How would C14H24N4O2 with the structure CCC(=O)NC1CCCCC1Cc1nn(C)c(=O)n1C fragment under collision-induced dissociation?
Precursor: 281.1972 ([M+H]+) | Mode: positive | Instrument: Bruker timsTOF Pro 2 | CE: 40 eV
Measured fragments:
- abundant (>30%): 126.0667 / 208.1450
- less abundant (5-30%): 81.0704 / 128.0824
- low abundance (<5%): 79.0546 / 140.0826
Collision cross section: 167.9
